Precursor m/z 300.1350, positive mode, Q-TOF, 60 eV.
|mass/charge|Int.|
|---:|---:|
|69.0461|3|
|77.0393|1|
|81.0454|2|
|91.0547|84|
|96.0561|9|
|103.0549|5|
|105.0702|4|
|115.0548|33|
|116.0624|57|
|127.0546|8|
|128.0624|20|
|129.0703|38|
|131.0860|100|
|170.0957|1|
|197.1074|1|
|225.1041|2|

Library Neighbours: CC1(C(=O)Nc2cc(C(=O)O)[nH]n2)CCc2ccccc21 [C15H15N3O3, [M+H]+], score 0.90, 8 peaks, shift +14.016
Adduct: [M+H]+
Formula: C16H17N3O3
Fragments: 131.0860 C10H11+; 129.0703 C10H9+; 116.0624 C9H8+; 115.0548 C9H7+; 91.0547 C7H7+
Smiles: O=C(O)Cn1cc(NC(=O)Cc2ccc3c(c2)CCC3)cn1
